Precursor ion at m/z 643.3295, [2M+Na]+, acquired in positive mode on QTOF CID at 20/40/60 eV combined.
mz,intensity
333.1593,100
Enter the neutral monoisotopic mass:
310.1693
MolecularFormula:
C16H23FN2O3
